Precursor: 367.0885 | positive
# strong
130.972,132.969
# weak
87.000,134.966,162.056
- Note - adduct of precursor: [M+H]+
- Formulas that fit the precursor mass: C17H19ClN2O3S (+2.0 ppm), C13H17F2N2O6P (+5.4 ppm), C13H20F5O2PS (-8.1 ppm), C12H23Cl2F2N2O2P (-8.2 ppm); 156 CHNOPSFCl formulas within 10 ppm
- Formula: C17H19ClN2O3S
- Which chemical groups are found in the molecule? amide, benzene ring, thiophene, aryl chloride
- SMILES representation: CCN(Cc1ccc(Cl)s1)C(=O)COc1ccccc1NC(C)=O
- Exam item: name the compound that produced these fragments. N-[(5-chlorothiophen-2-yl)methyl]-2-(2-acetamidophenoxy)-N-ethylacetamide
- Which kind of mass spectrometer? Bruker timsTOF Pro 2
- Collision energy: 40 eV
- Collision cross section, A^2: 180.1
